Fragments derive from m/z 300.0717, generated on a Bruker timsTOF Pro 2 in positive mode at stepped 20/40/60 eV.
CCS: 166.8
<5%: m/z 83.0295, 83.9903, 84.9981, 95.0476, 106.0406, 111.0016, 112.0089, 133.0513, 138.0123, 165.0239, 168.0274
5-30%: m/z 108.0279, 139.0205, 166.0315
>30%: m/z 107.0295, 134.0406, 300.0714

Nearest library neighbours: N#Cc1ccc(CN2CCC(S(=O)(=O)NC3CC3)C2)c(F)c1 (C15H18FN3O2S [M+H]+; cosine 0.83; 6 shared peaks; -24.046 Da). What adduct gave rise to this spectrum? [M+H]+. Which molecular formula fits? C14H10FN5S. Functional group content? nitrile, thioether, benzene ring, pyrazole, pyrimidine, aryl fluoride. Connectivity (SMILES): Cn1ncc2c(SCc3cc(C#N)ccc3F)ncnc21.
